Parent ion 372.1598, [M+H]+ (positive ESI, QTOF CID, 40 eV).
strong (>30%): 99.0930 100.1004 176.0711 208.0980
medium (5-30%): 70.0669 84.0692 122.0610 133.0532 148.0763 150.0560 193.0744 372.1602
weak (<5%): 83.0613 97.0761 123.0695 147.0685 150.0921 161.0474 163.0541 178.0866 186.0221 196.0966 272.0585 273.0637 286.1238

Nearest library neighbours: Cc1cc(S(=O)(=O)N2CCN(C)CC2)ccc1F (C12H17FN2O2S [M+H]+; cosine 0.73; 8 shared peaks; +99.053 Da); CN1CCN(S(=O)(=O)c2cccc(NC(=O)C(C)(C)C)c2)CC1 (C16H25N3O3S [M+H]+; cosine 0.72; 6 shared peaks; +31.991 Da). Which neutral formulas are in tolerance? C16H25N3O5S (+2.8 ppm), C12H25N3O10 (-4.0 ppm), C19H30ClNS2 (+4.6 ppm), C18H23F2NO5 (-5.1 ppm), C22H18FN5 (-5.7 ppm); 74 CHNOPSFCl formulas within 10 ppm. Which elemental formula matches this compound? C16H25N3O5S. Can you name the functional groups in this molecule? amide, methoxy, tertiary amine, sulfonamide, benzene ring, piperazine. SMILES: COc1ccc(S(=O)(=O)N2CCN(C)CC2)cc1NC(=O)C(C)OC.
